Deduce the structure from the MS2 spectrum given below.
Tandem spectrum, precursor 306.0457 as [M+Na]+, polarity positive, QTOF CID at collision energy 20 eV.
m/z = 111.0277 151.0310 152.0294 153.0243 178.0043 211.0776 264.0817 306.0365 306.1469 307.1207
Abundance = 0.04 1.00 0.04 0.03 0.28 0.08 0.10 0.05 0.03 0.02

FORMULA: C10H13N5OS2
SMILES: CCc1nnc(NC(=O)N(C)Cc2cscn2)s1
